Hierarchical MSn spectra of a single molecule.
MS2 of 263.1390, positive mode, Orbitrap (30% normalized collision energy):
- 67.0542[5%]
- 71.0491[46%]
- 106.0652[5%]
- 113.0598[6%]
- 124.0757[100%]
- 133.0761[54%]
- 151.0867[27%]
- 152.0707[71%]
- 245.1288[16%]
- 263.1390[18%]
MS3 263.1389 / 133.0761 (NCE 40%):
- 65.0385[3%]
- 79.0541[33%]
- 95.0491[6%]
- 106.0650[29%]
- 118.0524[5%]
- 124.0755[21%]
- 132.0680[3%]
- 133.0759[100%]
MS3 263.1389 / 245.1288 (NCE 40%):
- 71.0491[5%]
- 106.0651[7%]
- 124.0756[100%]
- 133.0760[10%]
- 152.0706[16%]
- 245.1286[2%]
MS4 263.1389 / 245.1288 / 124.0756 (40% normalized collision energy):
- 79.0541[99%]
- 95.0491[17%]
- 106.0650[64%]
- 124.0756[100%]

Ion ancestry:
C14H19N2O3+, minus C6H10O3 gives C8H9N2+
C14H19N2O3+, minus H2O gives C14H17N2O2+, minus C7H7NO gives C7H10NO+
- Which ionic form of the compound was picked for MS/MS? [M+H]+
- what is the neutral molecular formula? C14H18N2O3
- Annotation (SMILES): Cc1cc(C)nc(C(=O)NC2CC(CC(=O)O)C2)c1
